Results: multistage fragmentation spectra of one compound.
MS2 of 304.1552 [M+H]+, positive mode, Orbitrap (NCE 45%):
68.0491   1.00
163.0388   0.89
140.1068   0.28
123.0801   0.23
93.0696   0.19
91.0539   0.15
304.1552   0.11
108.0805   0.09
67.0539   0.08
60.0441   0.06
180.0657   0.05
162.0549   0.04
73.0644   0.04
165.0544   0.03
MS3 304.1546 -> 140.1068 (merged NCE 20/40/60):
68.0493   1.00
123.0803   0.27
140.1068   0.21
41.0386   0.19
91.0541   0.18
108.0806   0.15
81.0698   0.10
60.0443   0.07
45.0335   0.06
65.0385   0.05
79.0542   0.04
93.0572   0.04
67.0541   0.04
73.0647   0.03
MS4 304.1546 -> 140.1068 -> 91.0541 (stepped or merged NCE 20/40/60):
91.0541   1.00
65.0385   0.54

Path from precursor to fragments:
C17H22NO4+ -(C9H8O3)-> C8H14NO+ -(CH7NO)-> C7H7+
FORMULA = C17H21NO4
SMILES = COC(=O)c1ccc(C(=O)N2C3CCC2CC(OC)C3)cc1
